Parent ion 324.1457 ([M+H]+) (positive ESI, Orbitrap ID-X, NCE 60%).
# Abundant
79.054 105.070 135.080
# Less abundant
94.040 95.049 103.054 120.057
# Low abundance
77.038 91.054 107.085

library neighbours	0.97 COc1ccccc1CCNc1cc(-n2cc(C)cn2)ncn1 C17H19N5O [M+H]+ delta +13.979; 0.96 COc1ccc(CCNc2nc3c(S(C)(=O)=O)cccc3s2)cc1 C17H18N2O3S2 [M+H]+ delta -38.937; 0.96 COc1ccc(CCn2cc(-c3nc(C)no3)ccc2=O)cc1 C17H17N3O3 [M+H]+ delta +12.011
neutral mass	323.1382
formula	C17H17N5O2
fragments	135.080 C9H11O+; 105.070 C8H9+; 103.054 C8H7+; 95.049 C6H7O+; 94.040 C4H4N3+; 79.054 C6H7+
smiles	c1cccc(CCNC(=O)c2ccc(-n3cccn3)nn2)c1OC
